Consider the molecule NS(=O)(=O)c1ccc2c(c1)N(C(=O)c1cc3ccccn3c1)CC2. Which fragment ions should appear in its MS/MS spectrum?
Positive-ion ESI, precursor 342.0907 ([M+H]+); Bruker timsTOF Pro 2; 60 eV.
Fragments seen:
strong (>30%): 116.0500 [C8H6N+] 144.0448 [C9H6NO+] 89.0387 [C7H5+]
medium (5-30%): 145.0523 [C9H7NO+] 128.0498 [C9H6N+] 232.0999
weak (<5%): 231.0923 [C16H11N2+] 143.0607 [C9H7N2+] 259.0869 [C17H11N2O+] 127.0419 218.0832 233.1059 [C16H13N2+] 154.0653 206.0893 204.0815 205.0786
Collision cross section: 176.0
